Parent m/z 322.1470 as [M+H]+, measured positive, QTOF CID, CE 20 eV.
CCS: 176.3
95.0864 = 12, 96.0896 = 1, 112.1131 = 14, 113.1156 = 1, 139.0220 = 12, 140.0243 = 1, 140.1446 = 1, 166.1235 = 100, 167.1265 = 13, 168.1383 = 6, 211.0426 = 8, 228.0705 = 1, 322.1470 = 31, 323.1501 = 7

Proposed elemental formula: C17H23NO3S. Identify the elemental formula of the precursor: C17H24NO3S+. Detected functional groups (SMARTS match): amide, sulfone, benzene ring. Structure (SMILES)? Cc1ccc(S(=O)(=O)CCC(=O)NC(C2CC2)C2CC2)cc1. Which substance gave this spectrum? N-(dicyclopropylmethyl)-3-(4-methylbenzenesulfonyl)propanamide.
